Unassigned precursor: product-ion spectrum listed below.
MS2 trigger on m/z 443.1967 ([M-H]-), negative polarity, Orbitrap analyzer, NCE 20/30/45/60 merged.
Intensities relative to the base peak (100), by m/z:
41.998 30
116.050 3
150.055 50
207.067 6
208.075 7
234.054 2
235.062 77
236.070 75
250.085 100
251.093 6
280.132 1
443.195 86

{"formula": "C27H28N2O4", "smiles": "CCOc1ccc(C(CNC(=O)c2cccc(OC)c2)c2c[nH]c3ccccc23)cc1OC"}
